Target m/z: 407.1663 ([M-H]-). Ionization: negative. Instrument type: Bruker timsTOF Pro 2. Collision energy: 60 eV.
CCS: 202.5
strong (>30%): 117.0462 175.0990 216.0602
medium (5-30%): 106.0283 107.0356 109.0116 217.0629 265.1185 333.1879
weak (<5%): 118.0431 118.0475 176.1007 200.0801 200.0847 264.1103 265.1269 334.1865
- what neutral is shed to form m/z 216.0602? C10H13N3O
- Neutral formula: C21H24N6OS
- Double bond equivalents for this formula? 13
- Deduced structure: C(=O)(CSc1nc(C2CC2)n(-c2ccccc2)n1)Nc1ccnn1C1CCCC1
